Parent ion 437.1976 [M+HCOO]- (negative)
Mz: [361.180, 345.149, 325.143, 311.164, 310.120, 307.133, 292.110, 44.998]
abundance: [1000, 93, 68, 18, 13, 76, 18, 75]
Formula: C22H29FO5
Fragments: 361.180 C21H26FO4-; 325.143 C20H21O4-; 307.133 C20H19O3-
Class: Steroids and steroid derivatives / Hydroxysteroids
Smiles: CC1CC2C3CCC4=CC(=O)C=CC4(C)C3(F)C(O)CC2(C)C1(O)C(=O)CO
Instrument: Orbitrap ID-X
Collision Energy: 30% (normalized)
